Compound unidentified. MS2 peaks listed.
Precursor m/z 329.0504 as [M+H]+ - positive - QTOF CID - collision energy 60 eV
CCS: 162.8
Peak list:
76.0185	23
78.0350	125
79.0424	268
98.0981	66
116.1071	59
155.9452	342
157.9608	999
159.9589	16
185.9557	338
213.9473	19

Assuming [M+H]+, subtracting the adduct gives 329.0504 - 1.0073 = 328.0431 Da for the neutral.
Elemental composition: C13H17BrN2O3, +2.6 ppm, RDBE 6.
Fragment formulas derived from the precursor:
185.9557 C6H5BrNO+, loss of C7H13NO2
157.9608 C5H5BrN+, loss of C8H13NO3
155.9452 C5H3BrN+, loss of C8H15NO3
79.0424 C5H5N+, loss of C8H13BrNO3
78.0350 C5H4N+, loss of C8H14BrNO3
Matched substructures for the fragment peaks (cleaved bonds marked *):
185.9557 *Cn1cc(Br)ccc1=O
Note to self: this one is O=C(Cn1cc(Br)ccc1=O)N1CCCC(O)CC1, C13H17BrN2O3.
